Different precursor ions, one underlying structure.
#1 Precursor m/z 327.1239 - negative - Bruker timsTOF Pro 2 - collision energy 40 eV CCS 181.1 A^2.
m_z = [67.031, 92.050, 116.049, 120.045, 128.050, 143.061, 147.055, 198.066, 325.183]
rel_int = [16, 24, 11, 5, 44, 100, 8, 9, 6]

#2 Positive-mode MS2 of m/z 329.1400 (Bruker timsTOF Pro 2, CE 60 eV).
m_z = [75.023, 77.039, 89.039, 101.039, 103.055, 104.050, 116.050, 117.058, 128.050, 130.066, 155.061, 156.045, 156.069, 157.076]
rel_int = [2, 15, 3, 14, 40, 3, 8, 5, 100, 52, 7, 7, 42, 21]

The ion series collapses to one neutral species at 328.1312 from 327.1239 as [M-H]-, 328.1327 from 329.1400 as [M+H]+.
Q: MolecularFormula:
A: C20H16N4O
Q: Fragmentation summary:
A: from the [M-H]- precursor, 198.066 C11H8N3O-; 143.061 C9H7N2-; 128.050 C9H6N-; 116.049 C8H6N-; 67.031 C3H3N2-
Q: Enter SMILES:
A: O=C(NCc1ccccc1-n1ccnc1)c1cccc2ncccc12
